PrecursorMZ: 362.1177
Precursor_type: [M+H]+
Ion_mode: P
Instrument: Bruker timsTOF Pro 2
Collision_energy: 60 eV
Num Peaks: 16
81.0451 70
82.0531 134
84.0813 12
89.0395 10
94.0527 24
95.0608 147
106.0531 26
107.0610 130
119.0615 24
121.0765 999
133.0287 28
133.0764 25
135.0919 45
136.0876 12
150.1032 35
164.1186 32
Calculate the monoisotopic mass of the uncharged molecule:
361.1096
m/z 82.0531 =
C4H6N2+
Which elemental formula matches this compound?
C17H19N3O4S
Double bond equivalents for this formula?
10
Output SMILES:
CN(CC1CCc2nccn2C1)S(=O)(=O)c1ccc2c(c1)C(=O)OC2
Name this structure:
N-({5H,6H,7H,8H-imidazo[1,2-a]pyridin-6-yl}methyl)-N-methyl-3-oxo-1,3-dihydro-2-benzofuran-5-sulfonamide
